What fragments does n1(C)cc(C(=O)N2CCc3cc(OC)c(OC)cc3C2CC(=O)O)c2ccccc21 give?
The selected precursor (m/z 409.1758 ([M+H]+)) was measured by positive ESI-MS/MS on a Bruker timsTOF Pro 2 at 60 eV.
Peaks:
- +++ above 30% of base peak: 158.061 [C10H8NO+]
- ++ 5-30%: 130.065 [C9H8N+],103.054 [C8H7+]
- + below 5%: 77.038 [C6H5+]
Collision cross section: 202.1
